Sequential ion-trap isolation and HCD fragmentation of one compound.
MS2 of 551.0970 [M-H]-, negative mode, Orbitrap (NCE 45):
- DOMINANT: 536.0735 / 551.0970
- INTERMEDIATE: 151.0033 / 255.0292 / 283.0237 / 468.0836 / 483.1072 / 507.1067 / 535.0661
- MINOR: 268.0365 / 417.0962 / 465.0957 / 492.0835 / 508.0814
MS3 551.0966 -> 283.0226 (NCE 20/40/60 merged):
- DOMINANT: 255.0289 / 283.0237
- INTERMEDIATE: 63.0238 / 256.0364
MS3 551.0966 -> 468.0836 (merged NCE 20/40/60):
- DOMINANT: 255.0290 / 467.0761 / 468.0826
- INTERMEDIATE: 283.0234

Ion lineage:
C31H19O10- -(C16H12O4)-> C15H7O6-
Question: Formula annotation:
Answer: C31H20O10
Question: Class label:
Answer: Phenylpropanoids and polyketides > Flavonoids > Biflavonoids and polyflavonoids
Question: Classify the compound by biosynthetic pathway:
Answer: Shikimates and Phenylpropanoids > Flavonoids
Question: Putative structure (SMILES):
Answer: COc1ccc(-c2cc(=O)c3c(O)cc(O)cc3o2)cc1Oc1ccc(-c2cc(=O)c3c(O)cc(O)cc3o2)cc1
Question: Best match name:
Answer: 4'-O-Methylochnaflavone
Question: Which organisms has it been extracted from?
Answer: Ochna jabotapita, Ochna integerrima
